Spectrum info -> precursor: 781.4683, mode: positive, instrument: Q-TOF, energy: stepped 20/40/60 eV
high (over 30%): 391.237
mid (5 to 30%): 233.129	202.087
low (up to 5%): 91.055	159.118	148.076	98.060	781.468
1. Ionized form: [2M+H]+
2. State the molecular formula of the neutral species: C25H30N2O2
3. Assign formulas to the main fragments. 391.237 C25H31N2O2+; 233.129 C13H17N2O2+; 202.087 C12H12NO2+; 91.055 C7H7+
4. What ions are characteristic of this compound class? 91.055 = benzyl/tropylium
5. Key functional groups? amide, lactam, benzene ring
6. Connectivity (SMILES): CN(C(=O)c1ccc(CN2CCCC2=O)cc1)C1CCCCC1c1ccccc1
